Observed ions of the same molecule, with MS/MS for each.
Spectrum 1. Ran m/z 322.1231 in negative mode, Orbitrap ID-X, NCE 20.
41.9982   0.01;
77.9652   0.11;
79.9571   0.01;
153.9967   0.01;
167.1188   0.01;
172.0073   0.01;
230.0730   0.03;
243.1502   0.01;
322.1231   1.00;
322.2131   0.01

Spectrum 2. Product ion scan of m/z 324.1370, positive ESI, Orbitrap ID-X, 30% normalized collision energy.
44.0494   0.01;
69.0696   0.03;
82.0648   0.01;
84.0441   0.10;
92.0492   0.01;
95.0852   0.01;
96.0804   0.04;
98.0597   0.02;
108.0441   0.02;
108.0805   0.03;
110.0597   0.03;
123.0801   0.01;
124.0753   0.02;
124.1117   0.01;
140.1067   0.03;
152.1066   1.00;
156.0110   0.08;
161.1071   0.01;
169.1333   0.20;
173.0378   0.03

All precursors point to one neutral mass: 323.1304 from 322.1231 as [M-H]-; 323.1297 from 324.1370 as [M+H]+.
FORMULA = C15H21N3O3S
FRAGMENTS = from the [M-H]- precursor, 77.9652 NO2S-
SMILES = O=C(NS(=O)(=O)Cc1ccccn1)C1CC1C1CCNCC1
